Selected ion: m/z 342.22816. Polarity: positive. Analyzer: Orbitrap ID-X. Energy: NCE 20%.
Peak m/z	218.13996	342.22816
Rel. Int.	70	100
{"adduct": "[M+H]+", "formula": "C19H27N5O", "groups": "amide, pyridine", "smiles": "O=C(CCC1CCCC1)N1CCCN(c2nnc3ccccn23)CC1", "name": "3-CYCLOPENTYL-1-(4-{[1,2,4]TRIAZOLO[4,3-A]PYRIDIN-3-YL}-1,4-DIAZEPAN-1-YL)PROPAN-1-ONE"}
